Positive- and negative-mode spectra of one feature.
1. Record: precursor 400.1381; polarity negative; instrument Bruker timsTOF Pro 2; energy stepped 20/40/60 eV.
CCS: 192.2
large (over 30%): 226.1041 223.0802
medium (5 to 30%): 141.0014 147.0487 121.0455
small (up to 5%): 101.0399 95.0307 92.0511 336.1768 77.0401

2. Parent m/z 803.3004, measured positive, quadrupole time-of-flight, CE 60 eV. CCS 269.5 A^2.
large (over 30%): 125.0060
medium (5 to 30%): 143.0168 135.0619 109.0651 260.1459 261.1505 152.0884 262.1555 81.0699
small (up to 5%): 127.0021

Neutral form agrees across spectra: 401.1454 from 400.1381 as [M-H]-, 401.1466 from 803.3004 as [2M+H]+.
Q: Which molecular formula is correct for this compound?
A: C22H24FNO3S
Q: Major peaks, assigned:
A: from the [2M+H]+ precursor, 125.0060 C6H5OS+, 109.0651 C7H9O+, 81.0699 C6H9+
Q: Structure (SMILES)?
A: O=C(NC1CC1c1cccc(F)c1)C1(S(=O)(=O)c2ccccc2)CCCCC1
